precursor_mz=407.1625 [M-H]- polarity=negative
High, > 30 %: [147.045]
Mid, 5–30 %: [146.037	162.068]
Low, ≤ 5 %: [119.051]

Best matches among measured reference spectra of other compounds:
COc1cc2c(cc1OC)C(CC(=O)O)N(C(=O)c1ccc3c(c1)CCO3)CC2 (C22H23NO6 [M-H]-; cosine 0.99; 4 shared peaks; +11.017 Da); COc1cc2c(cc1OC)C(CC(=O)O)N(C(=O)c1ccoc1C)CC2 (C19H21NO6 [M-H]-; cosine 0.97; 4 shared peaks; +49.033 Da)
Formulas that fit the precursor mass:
C23H24N2O5 (+3.1 ppm), C19H34FO2PS2 (-5.9 ppm), C17H33N2O3PS2 (+6.7 ppm), C17H29FN2O6S (-8.0 ppm); 143 CHNOPSFCl formulas within 10 ppm
Deduce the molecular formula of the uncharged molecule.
C23H24N2O5
Total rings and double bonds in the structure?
13
Give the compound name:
2-[6,7-dimethoxy-2-(1-methyl-1H-indole-4-carbonyl)-1,2,3,4-tetrahydroisoquinolin-1-yl]acetic acid
SMILES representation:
COc1cc2c(cc1OC)C(CC(=O)O)N(C(=O)c1cccc3c1ccn3C)CC2
MS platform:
Bruker timsTOF Pro 2
Energy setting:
60 eV
CCS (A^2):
202.8
